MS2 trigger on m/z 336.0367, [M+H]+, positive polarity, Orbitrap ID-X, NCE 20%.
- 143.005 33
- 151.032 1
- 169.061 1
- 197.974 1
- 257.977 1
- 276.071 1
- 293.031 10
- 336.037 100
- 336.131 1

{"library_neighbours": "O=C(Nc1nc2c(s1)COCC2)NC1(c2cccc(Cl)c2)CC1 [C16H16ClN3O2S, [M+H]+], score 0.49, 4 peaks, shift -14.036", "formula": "C15H11ClFN3OS", "groups": "thioether, benzene ring, pyridine, aryl fluoride, aryl chloride", "smiles": "Cc1cccn2c(=O)nc(SCc3c(F)cccc3Cl)nc12"}
